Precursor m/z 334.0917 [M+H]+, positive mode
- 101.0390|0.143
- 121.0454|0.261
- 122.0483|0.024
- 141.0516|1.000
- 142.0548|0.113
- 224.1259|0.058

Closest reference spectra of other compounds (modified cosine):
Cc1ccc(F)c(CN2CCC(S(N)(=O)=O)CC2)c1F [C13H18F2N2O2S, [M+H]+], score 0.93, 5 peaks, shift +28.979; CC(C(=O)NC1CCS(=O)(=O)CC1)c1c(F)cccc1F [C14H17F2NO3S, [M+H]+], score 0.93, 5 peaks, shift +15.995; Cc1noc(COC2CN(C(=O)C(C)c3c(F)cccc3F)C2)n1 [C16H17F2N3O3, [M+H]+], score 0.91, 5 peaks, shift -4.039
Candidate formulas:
C14H17F2NO4S (-0.6 ppm), C12H20ClN5S2 (-1.3 ppm), C9H12F5N5O3 (-4.8 ppm), C14H12FN5O4 (-8.7 ppm), C8H15F3N5O4P (+9.2 ppm); 73 CHNOPSFCl formulas within 10 ppm
So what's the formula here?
C14H17F2NO4S
Label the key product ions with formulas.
141.0516 C8H7F2+; 121.0454 C8H6F+; 101.0390 C8H5+
RDBE:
6
Suggested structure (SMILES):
c1ccc(F)c(CCS(=O)(=O)N2CCCC(C(=O)O)C2)c1F
MS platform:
Bruker timsTOF Pro 2
CE:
40 eV
CCS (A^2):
165.2
